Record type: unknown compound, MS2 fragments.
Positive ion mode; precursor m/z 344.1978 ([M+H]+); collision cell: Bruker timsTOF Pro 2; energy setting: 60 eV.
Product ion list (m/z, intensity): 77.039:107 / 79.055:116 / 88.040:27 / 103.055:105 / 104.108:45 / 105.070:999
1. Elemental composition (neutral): C19H25N3O3
2. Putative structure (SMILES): Cc1ccc(Cn2cccc(NC(=O)N(CCO)C(C)C)c2=O)cc1
